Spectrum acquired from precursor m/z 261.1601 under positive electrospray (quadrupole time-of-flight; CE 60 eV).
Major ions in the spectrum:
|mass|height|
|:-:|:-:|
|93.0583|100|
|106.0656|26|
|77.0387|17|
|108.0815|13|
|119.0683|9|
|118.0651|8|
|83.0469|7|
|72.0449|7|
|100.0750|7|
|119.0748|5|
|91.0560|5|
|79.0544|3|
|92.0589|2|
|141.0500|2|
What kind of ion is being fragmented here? [M+H]+
Elemental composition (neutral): C15H20N2O2
What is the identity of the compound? 3-(cyclobutylformamido)-N-methyl-N-phenylpropanamide
Report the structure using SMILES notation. CN(C(=O)CCNC(=O)C1CCC1)c1ccccc1
